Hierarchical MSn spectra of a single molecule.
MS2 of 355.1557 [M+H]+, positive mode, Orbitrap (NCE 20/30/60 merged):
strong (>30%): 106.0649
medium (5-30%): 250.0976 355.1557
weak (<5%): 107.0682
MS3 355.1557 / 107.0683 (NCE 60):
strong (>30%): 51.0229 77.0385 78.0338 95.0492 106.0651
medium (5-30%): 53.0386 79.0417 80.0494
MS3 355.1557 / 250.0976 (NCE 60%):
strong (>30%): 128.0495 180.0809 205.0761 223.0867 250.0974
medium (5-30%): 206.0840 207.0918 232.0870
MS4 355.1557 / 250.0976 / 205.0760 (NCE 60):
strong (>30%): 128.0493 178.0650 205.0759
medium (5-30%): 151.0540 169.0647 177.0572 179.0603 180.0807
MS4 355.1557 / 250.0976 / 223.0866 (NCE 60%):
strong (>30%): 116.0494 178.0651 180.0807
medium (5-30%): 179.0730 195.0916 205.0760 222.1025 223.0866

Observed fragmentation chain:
C22H19N4O+, minus C7H7N gives C15H12N3O+, minus CH3NO gives C14H9N2+
C22H19N4O+, minus C7H7N gives C15H12N3O+, minus CHN gives C14H11N2O+
Based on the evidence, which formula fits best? C22H18N4O
What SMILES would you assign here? O=C(NCCc1ccncc1)c1cc(-c2ccccn2)nc2ccccc12
